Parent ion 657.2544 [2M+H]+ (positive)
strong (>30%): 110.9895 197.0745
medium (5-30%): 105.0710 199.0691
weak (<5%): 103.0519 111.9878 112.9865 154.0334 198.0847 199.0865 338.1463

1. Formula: C18H20N2O2S
2. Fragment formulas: 199.0865 C12H11N2O+; 197.0745 C9H13N2OS+; 154.0334 C7H8NOS+; 110.9895 C5H3OS+; 105.0710 C8H9+
3. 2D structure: Cc1cccc(CC(=O)N2CCN(C(=O)c3ccsc3)CC2)c1
4. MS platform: Bruker timsTOF Pro 2
5. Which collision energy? 60 eV
